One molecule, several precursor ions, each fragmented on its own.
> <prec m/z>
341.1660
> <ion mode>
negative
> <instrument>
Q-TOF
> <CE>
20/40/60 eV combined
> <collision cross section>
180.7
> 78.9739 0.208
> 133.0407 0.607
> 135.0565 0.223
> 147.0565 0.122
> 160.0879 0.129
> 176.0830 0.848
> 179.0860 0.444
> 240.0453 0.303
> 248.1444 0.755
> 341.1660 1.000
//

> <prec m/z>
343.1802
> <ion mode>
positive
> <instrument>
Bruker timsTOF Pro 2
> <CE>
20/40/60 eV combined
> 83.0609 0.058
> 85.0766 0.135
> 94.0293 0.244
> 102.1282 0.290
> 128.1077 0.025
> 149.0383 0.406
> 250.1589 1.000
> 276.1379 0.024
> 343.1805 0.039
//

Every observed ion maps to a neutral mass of 342.1733 from 341.1660 as [M-H]-, 342.1729 from 343.1802 as [M+H]+.
1. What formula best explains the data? C15H26N4O3S
2. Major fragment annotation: from the [M-H]- precursor, 248.1444 C10H22N3O2S-; 240.0453 C9H10N3O3S-; 179.0860 C6H15N2O2S-; 176.0830 C9H10N3O-; 133.0407 C7H5N2O-
3. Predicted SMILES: c1c[nH]c(C(=O)N2CCN(S(=O)(=O)N(CCC)CCC)CC2)c1
